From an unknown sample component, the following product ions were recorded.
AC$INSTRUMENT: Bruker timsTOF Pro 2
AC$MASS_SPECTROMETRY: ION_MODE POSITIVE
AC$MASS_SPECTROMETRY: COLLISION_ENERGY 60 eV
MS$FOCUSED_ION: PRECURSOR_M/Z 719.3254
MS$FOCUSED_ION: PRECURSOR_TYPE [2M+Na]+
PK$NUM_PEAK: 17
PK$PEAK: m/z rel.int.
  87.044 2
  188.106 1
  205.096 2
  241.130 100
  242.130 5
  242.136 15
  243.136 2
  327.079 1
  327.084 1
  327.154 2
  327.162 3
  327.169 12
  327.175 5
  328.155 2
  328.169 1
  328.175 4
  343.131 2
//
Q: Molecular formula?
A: C18H24N2O5
Q: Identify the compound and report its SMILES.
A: COC(C)(C(=O)O)C(=O)N1CCC(NC(=O)c2cccc(C)c2)CC1
